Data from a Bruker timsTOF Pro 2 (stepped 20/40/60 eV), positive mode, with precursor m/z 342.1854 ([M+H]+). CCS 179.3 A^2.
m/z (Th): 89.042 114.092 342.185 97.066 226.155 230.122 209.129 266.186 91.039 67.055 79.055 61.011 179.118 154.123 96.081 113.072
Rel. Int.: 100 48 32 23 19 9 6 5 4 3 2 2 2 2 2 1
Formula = C16H27N3O3S
Rdbe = 5
Smiles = CCC(SC)C(=O)NC(c1nc(C(C)C)no1)C1CCOCC1
